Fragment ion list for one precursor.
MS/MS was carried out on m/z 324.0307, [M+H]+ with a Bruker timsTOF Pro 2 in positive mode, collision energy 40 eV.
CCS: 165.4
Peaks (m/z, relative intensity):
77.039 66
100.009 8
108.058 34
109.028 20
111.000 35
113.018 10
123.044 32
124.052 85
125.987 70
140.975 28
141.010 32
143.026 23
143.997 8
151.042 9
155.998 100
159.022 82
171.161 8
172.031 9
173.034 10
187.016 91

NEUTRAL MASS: 323.0230
PRECURSOR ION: C11H15ClNO6S+
FRAGMENTS: 159.022 C7H8ClO2+, 111.000 C6H4Cl+, 77.039 C6H5+
DIAGNOSTIC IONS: 77.039 = phenyl
FORMULA: C11H14ClNO6S
RDBE: 5
GROUPS: carboxylic acid, methoxy, sulfonamide, benzene ring, aryl chloride
SMILES: COc1cc(OC)c(S(=O)(=O)N(C)CC(=O)O)cc1Cl
NAME: 2-(N-methyl-5-chloro-2,4-dimethoxybenzenesulfonamido)acetic acid
